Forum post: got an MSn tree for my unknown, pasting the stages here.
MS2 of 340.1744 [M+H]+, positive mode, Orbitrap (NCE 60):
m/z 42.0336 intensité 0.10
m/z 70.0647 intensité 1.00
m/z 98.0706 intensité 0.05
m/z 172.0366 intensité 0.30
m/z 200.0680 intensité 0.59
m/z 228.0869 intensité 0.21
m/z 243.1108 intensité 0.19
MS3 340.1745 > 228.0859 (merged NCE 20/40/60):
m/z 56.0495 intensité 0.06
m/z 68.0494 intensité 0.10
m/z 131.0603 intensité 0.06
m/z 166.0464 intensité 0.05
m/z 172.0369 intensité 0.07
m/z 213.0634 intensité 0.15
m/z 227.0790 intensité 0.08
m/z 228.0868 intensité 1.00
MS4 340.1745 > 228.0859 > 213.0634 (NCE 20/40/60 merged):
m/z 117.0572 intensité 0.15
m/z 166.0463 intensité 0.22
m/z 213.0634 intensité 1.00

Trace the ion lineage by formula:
C16H21F3N5+ -(C5H10N3)-> C11H11F3N2+ -(CH3)-> C10H8F3N2+
FORMULA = C16H20F3N5
SMILES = Cc1nnc(CN2CCN(c3cccc(C(F)(F)F)c3)CC2)n1C
